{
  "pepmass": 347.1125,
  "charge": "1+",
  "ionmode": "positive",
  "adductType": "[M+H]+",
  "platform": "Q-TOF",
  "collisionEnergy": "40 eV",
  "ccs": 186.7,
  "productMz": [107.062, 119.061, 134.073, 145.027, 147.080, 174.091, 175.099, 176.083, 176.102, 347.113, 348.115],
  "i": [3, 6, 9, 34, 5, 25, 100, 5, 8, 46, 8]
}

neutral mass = 346.1041
precursor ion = C17H14F3N4O+
fragments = 145.027 C7H4F3+
formula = C17H13F3N4O
rdbe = 12
groups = amide, benzene ring, aryl fluoride
smiles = Cc1nc(-c2cccc(NC(=O)Cc3cc(F)c(F)cc3F)c2)n[nH]1
